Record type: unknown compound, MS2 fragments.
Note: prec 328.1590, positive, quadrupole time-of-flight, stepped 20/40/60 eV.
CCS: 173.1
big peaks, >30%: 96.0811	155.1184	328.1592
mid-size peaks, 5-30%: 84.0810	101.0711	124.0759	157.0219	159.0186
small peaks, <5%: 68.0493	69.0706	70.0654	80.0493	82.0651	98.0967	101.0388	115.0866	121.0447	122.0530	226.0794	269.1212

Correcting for [M+H]+, the parent compound comes out at 328.1590 - 1.0073 = 327.1517 Da.
Elemental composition C16H23ClFN3O (+1.1 ppm, RDBE 6), picked from 33 formulas within 10 ppm.
The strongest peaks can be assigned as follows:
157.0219 C8H7ClF+, loss of C8H17N3O
155.1184 C8H15N2O+, loss of C8H9ClFN
124.0759 C7H10NO+, loss of C9H14ClFN2
122.0530 C8H7F+, loss of C8H17ClN3O
101.0711 C4H9N2O+, loss of C12H15ClFN
96.0811 C6H10N+, loss of C10H14ClFN2O
84.0810 C5H10N+, loss of C11H14ClFN2O; tetrahydropyridinium (piperidine type)
Which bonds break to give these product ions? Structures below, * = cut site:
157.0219 *Cc1c(F)cc(C)cc1Cl
155.1184 *C1CCN(CC(=O)NC)CC1
124.0759 *C(=O)CN1CCC(*)CC1
122.0530 *Cc1c(*)cc(C)cc1F
The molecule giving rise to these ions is CNC(=O)CN1CCC(NCc2c(F)cc(C)cc2Cl)CC1 (C16H23ClFN3O).
